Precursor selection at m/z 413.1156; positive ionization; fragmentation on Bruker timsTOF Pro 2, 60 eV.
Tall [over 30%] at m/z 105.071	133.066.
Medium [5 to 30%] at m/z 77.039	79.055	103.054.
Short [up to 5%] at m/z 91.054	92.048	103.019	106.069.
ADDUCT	[M+H]+
NEUTRAL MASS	412.1093
PRECURSOR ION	C21H21N2O5S+
FRAGMENTS	133.066 C9H9O+, 105.071 C8H9+, 77.039 C6H5+
DIAGNOSTIC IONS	77.039 = phenyl
FORMULA	C21H20N2O5S
RDBE	13
GROUPS	amide, sulfonamide, benzene ring, furan
SMILES	O=C(NC1CCOc2ccccc21)c1cccc(S(=O)(=O)NCc2ccco2)c1
